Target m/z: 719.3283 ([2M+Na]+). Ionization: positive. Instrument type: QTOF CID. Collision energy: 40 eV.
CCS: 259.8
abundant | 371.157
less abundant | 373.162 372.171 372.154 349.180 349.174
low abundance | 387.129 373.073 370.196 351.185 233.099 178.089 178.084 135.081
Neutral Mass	348.1685
Formula	C18H24N2O5
Rdbe	8
Name	3-{1-[4-(acetamidomethyl)phenyl]-N-[(oxolan-2-yl)methyl]formamido}propanoic acid
Smiles	CC(=O)NCc1ccc(C(=O)N(CCC(=O)O)CC2CCCO2)cc1
